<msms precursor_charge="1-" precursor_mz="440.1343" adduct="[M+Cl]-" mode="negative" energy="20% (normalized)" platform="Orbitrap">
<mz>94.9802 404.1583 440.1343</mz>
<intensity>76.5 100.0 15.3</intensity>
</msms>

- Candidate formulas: C20H33Cl2NOS (-2.7 ppm), C21H22F3N3O2 (-3.7 ppm), C14H31NO10S (-4.9 ppm), C22H26F2NO2P (-5.0 ppm); 58 CHNOPSFCl formulas within 5 ppm
- Deduce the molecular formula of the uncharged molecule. C21H22F3N3O2
- Which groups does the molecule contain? amide, tertiary amine, benzene ring, pyrrolidine, trifluoromethyl
- Tentative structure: O=C(CNC(=O)c1cccc(C(F)(F)F)c1)NC1CCN(Cc2ccccc2)C1
